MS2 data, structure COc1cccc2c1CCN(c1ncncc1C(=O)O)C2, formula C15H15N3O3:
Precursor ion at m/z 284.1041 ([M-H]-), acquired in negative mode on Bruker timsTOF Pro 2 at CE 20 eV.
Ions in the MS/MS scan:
240.114, 1000 C14H14N3O-; 225.091, 138; 208.089, 47 C13H10N3-; 160.076, 73 C10H10NO-; 145.053, 59 C9H7NO-;
94.041, 47 C4H4N3-; 79.030, 108 C4H3N2-
Collision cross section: 236.3
